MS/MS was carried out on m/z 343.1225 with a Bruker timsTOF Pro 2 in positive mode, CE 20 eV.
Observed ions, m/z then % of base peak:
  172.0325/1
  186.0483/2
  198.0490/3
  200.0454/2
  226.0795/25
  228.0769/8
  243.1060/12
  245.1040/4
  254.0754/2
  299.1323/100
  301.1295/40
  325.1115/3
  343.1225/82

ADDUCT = [M+H]+
FORMULA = C16H20ClFN2O3
FRAGMENTS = 299.1323 C15H21ClFN2O+, 243.1060 C12H17ClFN2+, 226.0795 C12H14ClFN+
GROUPS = carboxylic acid; amide; tertiary amine; benzene ring; pyrrolidine; aryl fluoride; aryl chloride
SMILES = CCN1CCC(NC(=O)C(C)C(=O)O)C1c1ccc(Cl)c(F)c1
